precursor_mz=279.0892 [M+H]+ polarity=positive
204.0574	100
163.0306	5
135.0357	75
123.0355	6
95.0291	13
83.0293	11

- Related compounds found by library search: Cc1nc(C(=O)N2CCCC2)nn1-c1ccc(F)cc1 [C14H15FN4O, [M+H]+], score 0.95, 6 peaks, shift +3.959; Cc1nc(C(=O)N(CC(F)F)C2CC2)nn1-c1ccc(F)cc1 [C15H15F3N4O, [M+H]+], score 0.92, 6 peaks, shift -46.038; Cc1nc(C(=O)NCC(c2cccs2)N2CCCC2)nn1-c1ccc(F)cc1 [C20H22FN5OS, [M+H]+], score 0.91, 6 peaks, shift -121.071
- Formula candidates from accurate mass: C12H11FN4O3 (+1.5 ppm), C6H17Cl2FN6O (-2.0 ppm), C11H16ClFN2O3 (-5.1 ppm), C12H11F5N2 (-8.3 ppm), C8H17ClF2N2O4 (-9.2 ppm); 38 CHNOPSFCl formulas within 10 ppm
- Write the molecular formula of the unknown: C12H11FN4O3
- Give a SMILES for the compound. c1cc(F)ccc1-n1nc(C(=O)NCC(=O)O)nc1C
- Title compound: 2-{[1-(4-fluorophenyl)-5-methyl-1H-1,2,4-triazol-3-yl]formamido}acetic acid
- Instrument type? Bruker timsTOF Pro 2
- Which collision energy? 40 eV
- CCS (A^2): 164.7
